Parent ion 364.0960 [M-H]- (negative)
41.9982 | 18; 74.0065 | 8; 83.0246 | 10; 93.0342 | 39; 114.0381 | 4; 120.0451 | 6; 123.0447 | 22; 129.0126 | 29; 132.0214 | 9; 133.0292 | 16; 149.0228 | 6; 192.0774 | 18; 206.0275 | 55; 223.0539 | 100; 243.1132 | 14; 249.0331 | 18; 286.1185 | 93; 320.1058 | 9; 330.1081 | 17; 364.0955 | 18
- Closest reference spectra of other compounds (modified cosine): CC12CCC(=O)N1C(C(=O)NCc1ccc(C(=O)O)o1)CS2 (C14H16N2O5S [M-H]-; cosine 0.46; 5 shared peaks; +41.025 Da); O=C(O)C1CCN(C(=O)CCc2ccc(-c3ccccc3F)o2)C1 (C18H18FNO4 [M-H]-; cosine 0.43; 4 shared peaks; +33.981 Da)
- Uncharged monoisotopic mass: 365.1045
- Molecular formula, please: C16H19N3O5S
- Count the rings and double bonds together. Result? 9
- Class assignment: Beta lactams
- Natural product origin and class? Amino acids and Peptides; β-lactams; Penicillins
- Name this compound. amoxicillin
- Elucidated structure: CC1(C)SC2C(NC(=O)C(N)c3ccc(O)cc3)C(=O)N2C1C(=O)O
- Which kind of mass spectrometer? Orbitrap ID-X
- Which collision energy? merged NCE 15/20/60
